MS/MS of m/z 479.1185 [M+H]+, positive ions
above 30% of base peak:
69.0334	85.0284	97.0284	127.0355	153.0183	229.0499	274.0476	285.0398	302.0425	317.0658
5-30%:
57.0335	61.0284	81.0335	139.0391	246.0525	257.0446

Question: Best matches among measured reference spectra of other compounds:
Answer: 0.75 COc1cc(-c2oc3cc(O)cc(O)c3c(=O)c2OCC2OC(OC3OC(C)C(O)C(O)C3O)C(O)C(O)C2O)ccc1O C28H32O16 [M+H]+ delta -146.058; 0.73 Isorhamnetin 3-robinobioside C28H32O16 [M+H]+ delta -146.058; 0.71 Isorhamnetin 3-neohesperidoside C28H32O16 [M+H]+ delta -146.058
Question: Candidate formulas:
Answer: C22H22O12 (+0.2 ppm), C15H28ClFN4O6S2 (-2.2 ppm), C24H16F2N4O5 (+4.9 ppm); 222 CHNOPSFCl formulas within 5 ppm
Question: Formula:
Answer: C22H22O12
Question: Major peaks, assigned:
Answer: 317.0658 C16H13O7+; 302.0425 C15H10O7+; 285.0398 C15H9O6+; 274.0476 C14H10O6+; 153.0183 C7H5O4+; 97.0284 C5H5O2+; 85.0284 C4H5O2+; 69.0334 C4H5O+
Question: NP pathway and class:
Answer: Shikimates and Phenylpropanoids; Flavonoids; Flavonols
Question: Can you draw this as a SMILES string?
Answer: COc1cc(-c2oc3cc(O)cc(O)c3c(=O)c2OC2OC(CO)C(O)C(O)C2O)ccc1O
Question: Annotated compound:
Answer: isorhamnetin-3-O-glucoside
Question: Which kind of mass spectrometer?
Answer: Orbitrap ID-X
Question: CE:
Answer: NCE 60%
